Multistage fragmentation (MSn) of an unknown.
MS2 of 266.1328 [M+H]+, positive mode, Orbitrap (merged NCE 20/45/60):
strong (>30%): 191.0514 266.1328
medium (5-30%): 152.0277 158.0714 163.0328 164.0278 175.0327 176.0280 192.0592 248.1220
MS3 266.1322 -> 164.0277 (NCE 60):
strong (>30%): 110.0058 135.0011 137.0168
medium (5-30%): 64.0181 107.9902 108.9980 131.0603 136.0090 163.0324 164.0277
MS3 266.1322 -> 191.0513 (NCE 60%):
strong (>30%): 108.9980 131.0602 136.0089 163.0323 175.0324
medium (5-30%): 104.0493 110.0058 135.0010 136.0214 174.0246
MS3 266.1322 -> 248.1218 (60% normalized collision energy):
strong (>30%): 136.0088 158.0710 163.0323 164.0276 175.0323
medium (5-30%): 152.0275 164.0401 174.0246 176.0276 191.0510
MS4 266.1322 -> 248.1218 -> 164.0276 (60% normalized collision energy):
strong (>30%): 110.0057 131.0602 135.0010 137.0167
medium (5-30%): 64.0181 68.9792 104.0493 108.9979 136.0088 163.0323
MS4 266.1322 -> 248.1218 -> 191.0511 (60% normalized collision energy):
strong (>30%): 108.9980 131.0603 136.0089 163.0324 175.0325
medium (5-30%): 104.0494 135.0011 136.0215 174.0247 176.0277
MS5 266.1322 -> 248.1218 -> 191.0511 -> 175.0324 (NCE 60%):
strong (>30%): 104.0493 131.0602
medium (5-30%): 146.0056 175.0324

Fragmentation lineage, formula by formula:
C13H20N3OS+ -(C6H14O)-> C7H6N3S+
C13H20N3OS+ -(C4H11O)-> C9H9N3S+
C13H20N3OS+ -(H2O)-> C13H18N3S+ -(C6H12)-> C7H6N3S+
C13H20N3OS+ -(H2O)-> C13H18N3S+ -(C4H9)-> C9H9N3S+ -(H2N)-> C9H7N2S+
FORMULA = C13H19N3OS
SMILES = CC(C)(C)CC(O)CNc1ncnc2ccsc12
